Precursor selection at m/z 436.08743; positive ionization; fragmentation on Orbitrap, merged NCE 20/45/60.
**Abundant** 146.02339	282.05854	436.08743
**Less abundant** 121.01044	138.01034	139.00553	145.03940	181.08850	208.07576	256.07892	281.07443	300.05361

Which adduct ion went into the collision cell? [M+H]+
What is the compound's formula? C23H18ClN3O2S
Top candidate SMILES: O=C(NN=Cc1ccc(Cl)cc1)c1ccc(N2C(=O)CSC2c2ccccc2)cc1
